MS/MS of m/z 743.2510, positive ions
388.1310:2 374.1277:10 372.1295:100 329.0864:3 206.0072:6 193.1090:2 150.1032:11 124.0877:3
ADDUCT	[2M+H]+
NEUTRAL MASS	371.1216
FORMULA	C18H18FN5OS
SMILES	CC(NC(=O)c1cnc(-c2ccccc2F)s1)c1nnc2n1CCCC2
INSTRUMENT	Bruker timsTOF Pro 2
COLLISION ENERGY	stepped 20/40/60 eV
CCS	255.2
